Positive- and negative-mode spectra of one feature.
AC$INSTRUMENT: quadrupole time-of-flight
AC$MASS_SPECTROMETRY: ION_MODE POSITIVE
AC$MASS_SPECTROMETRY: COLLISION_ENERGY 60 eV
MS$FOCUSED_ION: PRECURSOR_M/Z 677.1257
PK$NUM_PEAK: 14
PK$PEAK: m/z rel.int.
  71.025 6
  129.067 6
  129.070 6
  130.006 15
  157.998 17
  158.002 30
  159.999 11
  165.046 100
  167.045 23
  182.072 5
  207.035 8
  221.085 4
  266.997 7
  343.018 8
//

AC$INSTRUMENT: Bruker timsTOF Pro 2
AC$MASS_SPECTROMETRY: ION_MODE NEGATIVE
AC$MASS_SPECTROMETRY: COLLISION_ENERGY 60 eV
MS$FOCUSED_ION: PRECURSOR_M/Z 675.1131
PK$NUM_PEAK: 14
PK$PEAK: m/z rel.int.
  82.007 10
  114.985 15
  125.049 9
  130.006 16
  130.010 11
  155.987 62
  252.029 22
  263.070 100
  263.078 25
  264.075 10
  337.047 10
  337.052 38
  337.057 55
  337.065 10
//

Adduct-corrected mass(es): 338.0592 from 677.1257 as [2M+H]+; 338.0602 from 675.1131 as [2M-H]-.
Question: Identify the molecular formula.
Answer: C14H15ClN4O2S
Question: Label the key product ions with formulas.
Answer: from the [2M+H]+ precursor, 165.046 C10H10Cl+, 158.002 C4H4N3O2S+, 130.006 C3H4N3OS+, 129.070 C10H9+
Question: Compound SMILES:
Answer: O=C(CSc1n[nH]c(=O)[nH]1)NC1CC(c2cccc(Cl)c2)C1
